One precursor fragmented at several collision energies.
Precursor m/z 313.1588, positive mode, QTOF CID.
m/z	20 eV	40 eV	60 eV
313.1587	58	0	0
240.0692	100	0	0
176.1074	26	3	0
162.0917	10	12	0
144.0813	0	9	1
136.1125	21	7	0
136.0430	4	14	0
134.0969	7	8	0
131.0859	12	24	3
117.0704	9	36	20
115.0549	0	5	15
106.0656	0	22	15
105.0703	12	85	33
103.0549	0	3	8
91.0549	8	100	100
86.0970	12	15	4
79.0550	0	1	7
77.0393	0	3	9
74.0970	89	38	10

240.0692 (C11H14NO3S+) is most intense at low collision energy but is overtaken by 91.0549 (C7H7+) at high collision energy.
Determine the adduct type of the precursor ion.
[M+H]+
Fragment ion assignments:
240.0692 C11H14NO3S+; 176.1074 C11H14NO+; 162.0917 C10H12NO+; 136.1125 C9H14N+; 136.0430 C4H10NO2S+; 117.0704 C9H9+; 115.0549 C9H7+; 105.0703 C8H9+
Formula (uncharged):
C15H24N2O3S
Structure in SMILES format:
CCN(CC)S(=O)(=O)CC(=O)NCCCc1ccccc1
